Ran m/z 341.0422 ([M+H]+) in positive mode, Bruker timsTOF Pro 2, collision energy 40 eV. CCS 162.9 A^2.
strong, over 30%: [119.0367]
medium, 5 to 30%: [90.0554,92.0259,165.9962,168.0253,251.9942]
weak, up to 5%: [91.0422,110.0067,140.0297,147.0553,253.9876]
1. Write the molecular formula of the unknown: C11H11F3N2O5S
2. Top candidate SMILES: c1cccc(C(=O)NCC(=O)OC)c1NS(=O)(=O)C(F)(F)F
